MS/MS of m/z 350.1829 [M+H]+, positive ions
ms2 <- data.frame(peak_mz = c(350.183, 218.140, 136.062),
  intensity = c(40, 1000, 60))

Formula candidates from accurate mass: C11H26F3N5O2S (-0.9 ppm), C16H23N5O4 (+1.8 ppm), C14H25F2N5OS (+2.4 ppm), C18H30Cl2FN (+4.8 ppm); 18 CHNOPSFCl formulas within 5 ppm. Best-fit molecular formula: C16H23N5O4. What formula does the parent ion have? C16H24N5O4+. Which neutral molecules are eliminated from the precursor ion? C5H8O4 (an anhydropentose) to 218.140. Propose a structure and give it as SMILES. n1(C2OC(CO)C(O)C2O)cnc2c(NC3CCCCC3)ncnc21. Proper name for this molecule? N6-Cyclohexyladenosine. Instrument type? Orbitrap ID-X. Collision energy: NCE 30%.
